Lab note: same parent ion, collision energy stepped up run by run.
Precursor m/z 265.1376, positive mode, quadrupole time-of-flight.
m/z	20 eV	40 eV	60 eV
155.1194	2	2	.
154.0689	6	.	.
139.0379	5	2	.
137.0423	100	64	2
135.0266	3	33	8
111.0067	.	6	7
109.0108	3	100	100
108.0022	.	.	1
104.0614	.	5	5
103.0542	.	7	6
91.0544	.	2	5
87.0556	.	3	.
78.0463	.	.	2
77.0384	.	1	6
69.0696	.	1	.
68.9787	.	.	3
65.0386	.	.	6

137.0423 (C8H9S+) dominates at low energy and 109.0108 (C6H5S+) at high energy.
Adduct: [M+H]+
Fragments: 137.0423 C8H9S+; 135.0266 C8H7S+; 109.0108 C6H5S+
Formula: C14H20N2OS
Name: 3-cyclopentyl-1-[2-(phenylsulfanyl)ethyl]urea
Smiles: O=C(NCCSc1ccccc1)NC1CCCC1
